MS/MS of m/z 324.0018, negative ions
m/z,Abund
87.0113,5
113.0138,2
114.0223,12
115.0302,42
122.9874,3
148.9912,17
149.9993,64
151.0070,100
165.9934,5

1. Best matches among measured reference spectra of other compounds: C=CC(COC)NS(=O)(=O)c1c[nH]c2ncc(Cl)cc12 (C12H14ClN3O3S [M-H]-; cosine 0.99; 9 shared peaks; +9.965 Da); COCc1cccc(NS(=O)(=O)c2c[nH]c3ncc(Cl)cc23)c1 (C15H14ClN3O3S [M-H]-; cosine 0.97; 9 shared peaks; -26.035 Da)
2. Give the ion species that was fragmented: [M-H]-
3. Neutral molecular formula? C13H9ClFN3O2S
4. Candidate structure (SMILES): O=S(=O)(Nc1cccc(F)c1)c1c[nH]c2ncc(Cl)cc12
5. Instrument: Bruker timsTOF Pro 2
6. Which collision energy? 60 eV
7. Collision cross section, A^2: 162.8
